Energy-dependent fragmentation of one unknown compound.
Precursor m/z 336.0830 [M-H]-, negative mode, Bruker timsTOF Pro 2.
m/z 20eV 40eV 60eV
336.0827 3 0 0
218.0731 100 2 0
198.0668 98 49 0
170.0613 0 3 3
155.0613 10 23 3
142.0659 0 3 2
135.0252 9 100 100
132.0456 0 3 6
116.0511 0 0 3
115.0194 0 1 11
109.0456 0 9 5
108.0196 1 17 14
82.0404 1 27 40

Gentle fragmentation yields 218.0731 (C11H9FN3O-) as the main ion, while stronger fragmentation makes 135.0252 (C8H4FO-) the main ion.
Formula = C15H16FN3O3S
Name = N-[1-(1,1-dioxo-1lambda6-thiolan-3-yl)-1H-pyrazol-5-yl]-2-(2-fluorophenyl)acetamide
Smiles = O=C(Cc1ccccc1F)Nc1ccnn1C1CCS(=O)(=O)C1
